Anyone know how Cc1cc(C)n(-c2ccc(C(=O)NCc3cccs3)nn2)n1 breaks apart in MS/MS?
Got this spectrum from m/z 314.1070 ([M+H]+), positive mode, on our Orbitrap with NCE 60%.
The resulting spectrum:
+++ >30%: 97.0102 [C5H5S+]. ++ 5-30%: 79.0286 [C4H3N2+], 97.0756 [C5H9N2+], 218.1036 [C10H12N5O+]. + <5%: 53.0383, 56.0128 [C2H2NO+], 95.0599 [C5H7N2+].
